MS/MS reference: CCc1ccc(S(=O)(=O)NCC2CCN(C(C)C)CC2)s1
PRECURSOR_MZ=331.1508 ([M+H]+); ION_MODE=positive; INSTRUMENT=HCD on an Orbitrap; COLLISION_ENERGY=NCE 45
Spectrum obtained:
big peaks [above 30% of base peak]: 98.096 [C6H12N+], 140.143 [C9H18N+]
mid-size peaks [5-30%]: 331.150 [C15H27N2O2S2+], 96.081 [C6H10N+], 174.988 [C6H7O2S2+], 177.069 [C6H13N2O2S+]
small peaks [below 5%]: 141.138 [C8H17N2+], 289.104 [C12H21N2O2S2+], 44.049 [C2H6N+], 69.070 [C5H9+], 86.096 [C5H12N+], 56.049 [C3H6N+]
